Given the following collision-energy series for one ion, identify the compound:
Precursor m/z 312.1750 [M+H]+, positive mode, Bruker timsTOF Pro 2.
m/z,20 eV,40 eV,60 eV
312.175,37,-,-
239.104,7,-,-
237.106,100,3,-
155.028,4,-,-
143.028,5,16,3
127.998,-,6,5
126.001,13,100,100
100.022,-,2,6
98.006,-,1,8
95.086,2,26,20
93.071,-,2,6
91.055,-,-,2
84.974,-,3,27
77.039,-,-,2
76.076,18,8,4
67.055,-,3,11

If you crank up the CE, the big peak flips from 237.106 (C12H17N2OS+) to 126.001 (C5H4NOS+).
List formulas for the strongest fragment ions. 237.106 C12H17N2OS+, 143.028 C5H7N2OS+, 126.001 C5H4NOS+, 95.086 C7H11+, 76.076 C3H10NO+, 67.055 C5H7+
Neutral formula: C15H25N3O2S
Tentative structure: C(NC(=O)c1csnc1C)C1(N(C)CCO)CCCCC1
